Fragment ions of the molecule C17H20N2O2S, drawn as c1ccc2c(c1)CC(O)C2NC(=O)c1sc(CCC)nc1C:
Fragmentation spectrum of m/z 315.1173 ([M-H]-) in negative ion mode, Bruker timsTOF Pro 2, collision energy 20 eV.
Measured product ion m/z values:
mz,intensity,formula
174.0560,100,C10H8NO2-
315.1181,90,C17H19N2O2S-
146.0611,29,C9H8NO-
297.1070,23,C17H17N2OS-
140.0537,13,C7H10NS-
156.0451,10,C10H6NO-
287.1223,4,C16H19N2OS-
118.0664,2,C8H8N-
70.9972,2,
